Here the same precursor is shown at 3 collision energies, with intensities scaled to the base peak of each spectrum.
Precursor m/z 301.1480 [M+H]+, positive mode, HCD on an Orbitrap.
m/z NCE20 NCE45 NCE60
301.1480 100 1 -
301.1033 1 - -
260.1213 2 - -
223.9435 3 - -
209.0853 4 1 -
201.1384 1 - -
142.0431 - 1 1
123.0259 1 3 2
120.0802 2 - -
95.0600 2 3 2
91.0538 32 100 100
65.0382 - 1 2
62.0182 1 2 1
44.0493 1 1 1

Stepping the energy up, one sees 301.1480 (C16H21N4S+) lose its lead to 91.0538 (C7H7+).
- Key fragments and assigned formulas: 91.0538 C7H7+
- Based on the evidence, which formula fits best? C16H20N4S
- Structural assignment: Cc1nsc(N2CC3CN(Cc4ccccc4)CC3C2)n1
